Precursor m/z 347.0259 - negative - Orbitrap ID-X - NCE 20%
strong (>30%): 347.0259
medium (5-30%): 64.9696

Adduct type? [M-H]-
What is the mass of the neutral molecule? 348.0335
Which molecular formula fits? C16H13ClN2O3S
Which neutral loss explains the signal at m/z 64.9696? C16H11ClN2O
Identify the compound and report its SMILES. O=S(=O)(NCc1cncc(-c2ccco2)c1)c1ccccc1Cl
